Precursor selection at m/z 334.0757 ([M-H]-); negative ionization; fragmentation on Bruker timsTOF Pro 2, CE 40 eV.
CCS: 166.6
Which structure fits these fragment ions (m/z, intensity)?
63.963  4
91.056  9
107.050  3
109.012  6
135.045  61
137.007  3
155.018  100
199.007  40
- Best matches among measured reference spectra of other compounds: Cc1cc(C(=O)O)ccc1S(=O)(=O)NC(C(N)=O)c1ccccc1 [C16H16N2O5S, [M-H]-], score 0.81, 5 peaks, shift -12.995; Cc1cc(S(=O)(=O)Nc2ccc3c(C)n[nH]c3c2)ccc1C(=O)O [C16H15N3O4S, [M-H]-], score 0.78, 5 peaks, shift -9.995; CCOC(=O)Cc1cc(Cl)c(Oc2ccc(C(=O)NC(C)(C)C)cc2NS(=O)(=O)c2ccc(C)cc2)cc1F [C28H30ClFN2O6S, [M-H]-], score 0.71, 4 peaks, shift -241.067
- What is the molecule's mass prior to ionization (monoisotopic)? 335.0827
- Neutral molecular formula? C16H17NO5S
- Can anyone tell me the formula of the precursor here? C16H16NO5S-
- Annotated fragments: 199.007 C8H7O4S-, 155.018 C7H7O2S-, 135.045 C8H7O2-
- Rings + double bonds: 9
- Give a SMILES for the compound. CCc1ccc(O)c(NS(=O)(=O)c2ccc(C)c(C(=O)O)c2)c1
- Any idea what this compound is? 5-[(5-ethyl-2-hydroxyphenyl)sulfamoyl]-2-methylbenzoic acid
